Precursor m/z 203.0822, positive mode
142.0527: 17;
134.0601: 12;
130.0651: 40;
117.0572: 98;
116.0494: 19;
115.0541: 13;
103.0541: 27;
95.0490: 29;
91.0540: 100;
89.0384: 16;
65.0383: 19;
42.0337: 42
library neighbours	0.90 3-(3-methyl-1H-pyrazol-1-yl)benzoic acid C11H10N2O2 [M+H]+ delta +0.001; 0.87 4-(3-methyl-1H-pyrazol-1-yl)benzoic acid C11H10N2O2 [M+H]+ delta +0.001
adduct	[M+H]+
formula	C11H10N2O2
groups	carboxylic acid; benzene ring; pyrazole
smiles	Cn1cc(-c2cccc(C(=O)O)c2)cn1
instrument	Orbitrap ID-X
collision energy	NCE 60
